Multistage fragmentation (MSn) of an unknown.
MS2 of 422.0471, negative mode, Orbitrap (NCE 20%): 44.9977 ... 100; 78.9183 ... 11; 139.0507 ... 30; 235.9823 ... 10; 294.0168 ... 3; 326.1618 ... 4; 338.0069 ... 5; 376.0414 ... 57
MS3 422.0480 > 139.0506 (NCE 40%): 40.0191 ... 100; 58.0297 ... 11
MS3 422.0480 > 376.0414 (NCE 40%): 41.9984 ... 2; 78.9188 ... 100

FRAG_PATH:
C16H17BrN5O4- -(C10H10BrN3O2)-> C6H7N2O2-
C16H17BrN5O4- -(CH2O2)-> C15H15BrN5O2-
{"adduct": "[M+HCOO]-", "formula": "C15H16BrN5O2", "smiles": "CN1CCC(NC(=O)Nc2cnn(-c3ccccc3Br)c2)C1=O"}
